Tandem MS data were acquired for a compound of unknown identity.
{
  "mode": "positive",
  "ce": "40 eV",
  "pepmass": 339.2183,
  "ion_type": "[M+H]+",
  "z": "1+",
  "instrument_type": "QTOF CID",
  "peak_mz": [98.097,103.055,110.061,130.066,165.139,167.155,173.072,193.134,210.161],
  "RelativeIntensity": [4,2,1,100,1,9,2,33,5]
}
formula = C20H26N4O
smiles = O=C(NCc1cc2ccccc2[nH]1)N1CC2CN3CCCCC3C2C1
